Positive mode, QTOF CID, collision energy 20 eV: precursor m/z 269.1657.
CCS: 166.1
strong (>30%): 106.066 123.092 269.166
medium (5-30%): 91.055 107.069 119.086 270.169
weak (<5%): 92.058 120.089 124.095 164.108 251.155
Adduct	[M+H]+
Formula	C17H20N2O
Name	2-phenyl-N-[2-(pyridin-2-yl)ethyl]butanamide
Smiles	CCC(C(=O)NCCc1ccccn1)c1ccccc1
